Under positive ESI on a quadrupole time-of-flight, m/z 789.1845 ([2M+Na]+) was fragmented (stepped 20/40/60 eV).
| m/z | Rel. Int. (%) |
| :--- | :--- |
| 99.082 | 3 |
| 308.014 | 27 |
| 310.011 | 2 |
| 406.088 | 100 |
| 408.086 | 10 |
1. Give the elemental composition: C16H21N3O4S2
2. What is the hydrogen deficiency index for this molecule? 8
3. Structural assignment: COC1(c2noc(C3CCCN3S(=O)(=O)c3cccs3)n2)CCCC1
4. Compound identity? 3-(1-methoxycyclopentyl)-5-[1-(thiophene-2-sulfonyl)pyrrolidin-2-yl]-1,2,4-oxadiazole
